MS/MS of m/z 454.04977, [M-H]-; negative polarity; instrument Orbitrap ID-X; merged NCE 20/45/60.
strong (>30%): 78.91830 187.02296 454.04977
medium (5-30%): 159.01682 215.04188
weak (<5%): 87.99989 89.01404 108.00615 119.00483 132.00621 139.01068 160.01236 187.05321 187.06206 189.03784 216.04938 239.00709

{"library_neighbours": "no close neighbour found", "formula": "C18H17BrF3N5O", "precursor_ion": "C18H16BrF3N5O-", "fragments": "187.02296 C6H2F3N4-; 78.91830 Br-", "smiles": "C1CC(CNc2ccc3nnc(C(F)(F)F)n3n2)(c2cccc(Br)c2)CCO1"}
